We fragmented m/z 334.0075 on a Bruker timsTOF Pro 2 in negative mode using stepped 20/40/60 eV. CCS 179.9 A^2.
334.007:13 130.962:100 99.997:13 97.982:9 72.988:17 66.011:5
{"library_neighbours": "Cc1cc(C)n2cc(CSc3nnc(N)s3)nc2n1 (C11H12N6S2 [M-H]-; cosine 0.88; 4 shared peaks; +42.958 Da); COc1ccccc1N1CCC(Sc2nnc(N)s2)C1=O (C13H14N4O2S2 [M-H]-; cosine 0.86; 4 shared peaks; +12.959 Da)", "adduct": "[M-H]-", "neutral_mass": "335.0147", "formula": "C12H9N5O3S2", "precursor_ion": "C12H8N5O3S2-", "groups": "thioether; benzene ring", "smiles": "Nc1nnc(SCc2nc(-c3ccc4c(c3)OCO4)no2)s1", "name": "5-({[3-(1,3-dioxaindan-5-yl)-1,2,4-oxadiazol-5-yl]methyl}sulfanyl)-1,3,4-thiadiazol-2-amine"}
